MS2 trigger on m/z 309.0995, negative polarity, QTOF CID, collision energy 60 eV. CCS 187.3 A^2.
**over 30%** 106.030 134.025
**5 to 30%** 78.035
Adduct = [M-H]-
Formula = C16H14N4O3
Name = N-{4-[(5-methyl-1,3,4-oxadiazol-2-yl)methoxy]phenyl}pyridine-4-carboxamide
Smiles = Cc1nnc(COc2ccc(NC(=O)c3ccncc3)cc2)o1
